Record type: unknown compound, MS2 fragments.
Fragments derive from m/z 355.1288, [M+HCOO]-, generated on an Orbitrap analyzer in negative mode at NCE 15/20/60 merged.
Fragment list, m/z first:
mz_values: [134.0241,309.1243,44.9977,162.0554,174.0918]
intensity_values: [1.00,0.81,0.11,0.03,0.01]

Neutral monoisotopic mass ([M+HCOO]-): 355.1288 - 44.9982 = 310.1306 Da
5 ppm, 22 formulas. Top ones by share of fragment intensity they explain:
C16H20F2N2S -3.0 ppm, 100%
C18H18N2O3 -3.7 ppm, 100%
C14H14N8O +5.0 ppm, 59%
Parsimony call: C18H18N2O3 (-3.7 ppm, RDBE 11) beats C16H20F2N2S, which covers the fragments equally but needs more heteroatom kinds.
Fragment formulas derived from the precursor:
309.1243 C18H17N2O3-, loss of formic acid from the adduct (CH2O2)
134.0241 C7H4NO2-, loss of C12H15NO3
All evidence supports C18H18N2O3 with the connectivity Cc1cc(C)cc(NC(=O)CCn2c(=O)oc3ccccc32)c1.
